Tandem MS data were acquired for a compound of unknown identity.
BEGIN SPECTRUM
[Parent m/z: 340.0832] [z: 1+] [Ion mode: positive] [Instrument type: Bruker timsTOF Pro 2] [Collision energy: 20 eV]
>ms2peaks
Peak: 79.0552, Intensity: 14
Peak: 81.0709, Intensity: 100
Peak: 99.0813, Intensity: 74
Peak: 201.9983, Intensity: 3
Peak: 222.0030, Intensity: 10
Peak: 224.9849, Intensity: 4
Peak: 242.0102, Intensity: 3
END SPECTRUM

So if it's [M+H]+, the molecule itself is 340.0832 - 1.0073 = 339.0759 Da.
Mass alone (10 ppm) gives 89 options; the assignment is C13H16F3NO4S, error +2.1 ppm, RDBE 5.
Can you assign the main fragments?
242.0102 C7H7F3NO3S+, loss of C6H10O
224.9849 C7H4F3O3S+, loss of C6H13NO
222.0030 C7H6F2NO3S+, loss of C6H11FO
99.0813 C6H11O+, loss of C7H6F3NO3S
81.0709 C6H9+, loss of C7H8F3NO4S
Putative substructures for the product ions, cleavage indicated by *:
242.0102 *NS(=O)(=O)c1ccccc1OC(F)(F)F
224.9849 *S(=O)(=O)c1ccccc1OC(F)(F)F
99.0813 *C1CCCOCC1
Final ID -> O=S(=O)(NC1CCCOCC1)c1ccccc1OC(F)(F)F | C13H16F3NO4S
